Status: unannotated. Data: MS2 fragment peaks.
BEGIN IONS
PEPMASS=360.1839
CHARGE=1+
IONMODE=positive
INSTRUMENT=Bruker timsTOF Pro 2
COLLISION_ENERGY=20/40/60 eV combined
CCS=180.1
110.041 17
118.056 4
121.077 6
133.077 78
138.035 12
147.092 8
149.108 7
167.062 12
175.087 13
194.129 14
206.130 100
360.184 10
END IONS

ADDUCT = [M+H]+
NEUTRAL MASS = 359.1758
PRECURSOR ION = C18H23FN5O2+
FRAGMENTS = 175.087 C10H11N2O+; 167.062 C8H8FN2O+; 149.108 C9H13N2+; 147.092 C9H11N2+; 138.035 C7H5FNO+; 133.077 C8H9N2+; 110.041 C6H5FN+
FORMULA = C18H22FN5O2
GROUPS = amide; lactam; pyridine; pyrazole; aryl fluoride
SMILES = CN1C(=O)CCC(CNC(=O)Cc2ncccc2F)C1c1cnn(C)c1
